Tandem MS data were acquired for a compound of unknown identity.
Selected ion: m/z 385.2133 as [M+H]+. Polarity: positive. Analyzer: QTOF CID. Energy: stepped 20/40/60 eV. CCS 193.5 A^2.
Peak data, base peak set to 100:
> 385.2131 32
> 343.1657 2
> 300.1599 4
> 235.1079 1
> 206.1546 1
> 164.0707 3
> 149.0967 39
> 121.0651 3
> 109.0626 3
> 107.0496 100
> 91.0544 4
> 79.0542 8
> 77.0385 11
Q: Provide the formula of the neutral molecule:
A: C22H28N2O4
Q: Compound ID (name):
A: N-(2,3-dihydro-1,4-benzodioxin-6-yl)-2-[ethyl({[2-(propan-2-yloxy)phenyl]methyl})amino]acetamide
Q: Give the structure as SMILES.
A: CCN(CC(=O)Nc1ccc2c(c1)OCCO2)Cc1ccccc1OC(C)C
